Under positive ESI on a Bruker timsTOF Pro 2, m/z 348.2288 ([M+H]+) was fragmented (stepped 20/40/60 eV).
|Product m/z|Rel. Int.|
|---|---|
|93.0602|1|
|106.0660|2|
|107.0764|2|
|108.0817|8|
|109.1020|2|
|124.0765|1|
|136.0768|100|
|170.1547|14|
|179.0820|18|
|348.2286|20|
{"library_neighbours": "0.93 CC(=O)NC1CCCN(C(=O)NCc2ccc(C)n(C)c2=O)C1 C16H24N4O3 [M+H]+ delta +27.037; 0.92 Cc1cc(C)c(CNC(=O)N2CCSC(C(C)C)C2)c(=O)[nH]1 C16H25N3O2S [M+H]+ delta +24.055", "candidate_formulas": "C19H29N3O3 (+1.8 ppm), C18H34ClNO3 (-3.5 ppm), C14H29F4N3O2 (+5.6 ppm), C24H29NO (-9.8 ppm); 20 CHNOPSFCl formulas within 10 ppm", "formula": "C19H29N3O3", "smiles": "Cc1ccc(CNC(=O)N2CC3(CCOCC3)C2C(C)C)c(=O)n1C"}
